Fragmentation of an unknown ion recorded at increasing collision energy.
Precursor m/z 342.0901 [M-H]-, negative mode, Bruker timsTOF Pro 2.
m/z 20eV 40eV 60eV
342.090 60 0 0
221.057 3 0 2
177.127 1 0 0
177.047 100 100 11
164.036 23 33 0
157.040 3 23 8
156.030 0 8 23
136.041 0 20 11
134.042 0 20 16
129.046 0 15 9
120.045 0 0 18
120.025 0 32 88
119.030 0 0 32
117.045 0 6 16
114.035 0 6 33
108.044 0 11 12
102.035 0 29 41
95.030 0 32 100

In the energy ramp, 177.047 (C9H6FN2O-) starts as the base peak and 95.030 (C6H4F-) ends as it.
1. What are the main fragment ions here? 177.047 C9H6FN2O-; 164.036 C8H6NO3-; 157.040 C9H5N2O-; 136.041 C7H6NO2-; 134.042 C8H5FN-; 129.046 C8H5N2-; 120.045 C7H6NO-; 114.035 C8H4N-
2. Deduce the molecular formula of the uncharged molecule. C17H14FN3O4
3. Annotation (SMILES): CC(NC(=O)c1ccoc1)C(=O)Nc1cc(-c2ccccc2F)no1
